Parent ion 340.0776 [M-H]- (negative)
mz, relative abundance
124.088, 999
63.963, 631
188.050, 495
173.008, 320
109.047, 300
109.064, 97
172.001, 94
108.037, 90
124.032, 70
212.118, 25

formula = C14H16FN3O4S
precursor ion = C14H15FN3O4S-
smiles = CCc1nn(C)cc1NS(=O)(=O)c1cc(F)c(C)c(C(=O)O)c1
name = 5-[(3-ethyl-1-methyl-1H-pyrazol-4-yl)sulfamoyl]-3-fluoro-2-methylbenzoic acid
instrument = Bruker timsTOF Pro 2
collision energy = 40 eV
ccs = 172.5
